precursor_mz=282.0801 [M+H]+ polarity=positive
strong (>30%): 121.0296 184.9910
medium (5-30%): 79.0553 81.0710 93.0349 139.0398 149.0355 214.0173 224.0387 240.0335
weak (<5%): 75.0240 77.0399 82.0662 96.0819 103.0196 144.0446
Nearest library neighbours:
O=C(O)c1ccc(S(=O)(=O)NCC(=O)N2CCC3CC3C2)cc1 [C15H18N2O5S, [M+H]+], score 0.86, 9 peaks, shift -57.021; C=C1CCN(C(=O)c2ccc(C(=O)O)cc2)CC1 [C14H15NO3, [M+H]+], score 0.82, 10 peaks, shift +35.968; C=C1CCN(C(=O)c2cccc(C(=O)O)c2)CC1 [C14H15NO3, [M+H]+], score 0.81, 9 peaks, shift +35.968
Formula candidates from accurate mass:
C13H15NO4S (+2.3 ppm), C14H11N5S (-2.5 ppm), C15H17Cl2N (-3.5 ppm), C9H14F2N3O3P (-4.5 ppm), C9H15NO9 (-6.6 ppm); 30 CHNOPSFCl formulas within 10 ppm
Neutral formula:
C13H15NO4S
Formula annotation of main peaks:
184.9910 C7H5O4S+; 121.0296 C7H5O2+; 81.0710 C6H9+
Substructure-indicative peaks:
77.0399 = phenyl
Tentative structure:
C=CCN(CC=C)S(=O)(=O)c1ccc(C(=O)O)cc1
Which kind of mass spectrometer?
Bruker timsTOF Pro 2
Collision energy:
20/40/60 eV combined
CCS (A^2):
158.4
